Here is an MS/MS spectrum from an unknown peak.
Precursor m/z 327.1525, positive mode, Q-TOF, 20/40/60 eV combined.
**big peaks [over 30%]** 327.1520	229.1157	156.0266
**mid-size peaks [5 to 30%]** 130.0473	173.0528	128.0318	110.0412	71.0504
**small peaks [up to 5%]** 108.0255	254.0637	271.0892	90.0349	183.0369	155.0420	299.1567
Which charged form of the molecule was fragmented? [M+H]+
Uncharged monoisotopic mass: 326.1442
What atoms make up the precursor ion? C16H21F2N2O3+
Which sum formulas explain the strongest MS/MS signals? 229.1157 C11H15F2N2O+; 173.0528 C7H7F2N2O+; 156.0266 C7H4F2NO+; 130.0473 C6H6F2N+; 128.0318 C6H4F2N+
Peak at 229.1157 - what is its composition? C11H15F2N2O+
From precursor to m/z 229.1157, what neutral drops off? C5H6O2
What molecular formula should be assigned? C16H20F2N2O3
RDBE: 7
Groups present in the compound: amide; benzene ring; aryl fluoride
Translate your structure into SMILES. C(NC(=O)c1cc(F)c(NC(=O)C2CCCO2)c(F)c1)C(C)C
